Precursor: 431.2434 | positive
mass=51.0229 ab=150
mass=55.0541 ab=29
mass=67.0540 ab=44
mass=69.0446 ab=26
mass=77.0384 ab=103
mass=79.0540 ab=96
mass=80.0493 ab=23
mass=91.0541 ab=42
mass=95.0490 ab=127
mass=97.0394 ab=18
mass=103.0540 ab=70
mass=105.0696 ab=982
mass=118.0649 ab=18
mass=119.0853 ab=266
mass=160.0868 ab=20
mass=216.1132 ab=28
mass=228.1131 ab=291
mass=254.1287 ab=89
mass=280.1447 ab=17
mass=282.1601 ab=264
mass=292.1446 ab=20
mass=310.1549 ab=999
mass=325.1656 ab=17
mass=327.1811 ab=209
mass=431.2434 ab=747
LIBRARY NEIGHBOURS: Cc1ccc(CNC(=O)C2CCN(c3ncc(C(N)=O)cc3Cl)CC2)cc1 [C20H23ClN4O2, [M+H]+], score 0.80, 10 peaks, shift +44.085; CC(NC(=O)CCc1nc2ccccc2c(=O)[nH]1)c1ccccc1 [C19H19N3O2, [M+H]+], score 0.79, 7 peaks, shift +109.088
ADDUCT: [M+H]+
FORMULA: C26H30N4O2
PRECURSOR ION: C26H31N4O2+
SMILES: CCc1ccc(Oc2nccnc2N2CCC(C(=O)NC(C)c3ccccc3)CC2)cc1
INSTRUMENT: Orbitrap ID-X, MSn scans merged into one pseudo-MS2
COLLISION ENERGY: stepped or merged NCE 20/30/40/60
